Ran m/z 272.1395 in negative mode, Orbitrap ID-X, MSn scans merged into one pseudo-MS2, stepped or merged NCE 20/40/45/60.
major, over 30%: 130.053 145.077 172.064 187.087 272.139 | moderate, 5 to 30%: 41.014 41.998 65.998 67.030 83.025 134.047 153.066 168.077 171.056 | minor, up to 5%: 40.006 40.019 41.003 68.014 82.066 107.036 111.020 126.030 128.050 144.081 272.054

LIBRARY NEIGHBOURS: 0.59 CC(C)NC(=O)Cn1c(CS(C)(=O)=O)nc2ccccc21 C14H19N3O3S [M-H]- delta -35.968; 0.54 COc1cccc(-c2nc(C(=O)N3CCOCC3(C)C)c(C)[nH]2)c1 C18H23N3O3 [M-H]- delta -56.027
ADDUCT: [M-H]-
FORMULA: C15H19N3O2
DIAGNOSTIC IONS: 41.998 = cyanate
NAME: Mavacamten
SMILES: CC(Nc1cc(=O)n(C(C)C)c(=O)[nH]1)c1ccccc1
